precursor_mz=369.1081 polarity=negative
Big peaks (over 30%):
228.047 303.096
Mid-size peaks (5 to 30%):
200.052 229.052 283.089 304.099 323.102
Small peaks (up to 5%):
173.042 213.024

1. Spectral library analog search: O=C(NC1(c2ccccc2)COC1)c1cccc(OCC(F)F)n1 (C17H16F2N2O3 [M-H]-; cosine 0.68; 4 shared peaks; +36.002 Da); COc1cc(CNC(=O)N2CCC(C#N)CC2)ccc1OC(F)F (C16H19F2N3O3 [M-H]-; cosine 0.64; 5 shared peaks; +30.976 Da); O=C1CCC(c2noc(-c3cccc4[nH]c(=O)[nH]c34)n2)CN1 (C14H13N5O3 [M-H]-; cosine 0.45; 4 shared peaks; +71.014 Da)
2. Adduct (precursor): [M+HCOO]-
3. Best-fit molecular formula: C13H16F4N2O3
4. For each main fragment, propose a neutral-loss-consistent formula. 323.102 C13H15F4N2O3-; 303.096 C13H14F3N2O3-; 283.089 C13H13F2N2O3-; 228.047 C10H8F2NO3-; 200.052 C9H8F2NO2-
5. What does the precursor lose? CH2O2 (formic acid from the adduct) to 323.102
6. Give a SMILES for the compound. COc1cc(CNC(=O)N(C)CC(F)F)ccc1OC(F)F
7. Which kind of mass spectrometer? Bruker timsTOF Pro 2
8. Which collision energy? 20/40/60 eV combined
9. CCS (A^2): 189.4
